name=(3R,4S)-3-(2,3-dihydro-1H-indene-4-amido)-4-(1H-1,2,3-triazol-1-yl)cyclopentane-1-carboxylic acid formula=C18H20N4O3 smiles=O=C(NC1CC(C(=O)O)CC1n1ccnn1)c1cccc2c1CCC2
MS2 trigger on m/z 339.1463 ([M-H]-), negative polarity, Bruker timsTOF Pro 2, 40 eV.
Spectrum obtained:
<m_z>160.077 142.067 123.093 239.155 68.026 201.104 226.124 117.071 339.144 140.050 249.139 267.150 270.114 149.071 81.046 121.078</m_z>
<ab>1000 300 218 215 105 97 65 47 39 37 37 32 28 27 21 20</ab>
<ann>"C10H10NO-" "C10H8N-" "" "" "C2H2N3-" "" "C15H16NO-" "C9H9-" "C18H19N4O3-" "C10H6N-" "" "" "C16H16NO3-" "C8H9N2O-" "C4H5N2-" "C7H9N2-"</ann>
Ion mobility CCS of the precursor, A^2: 182.8
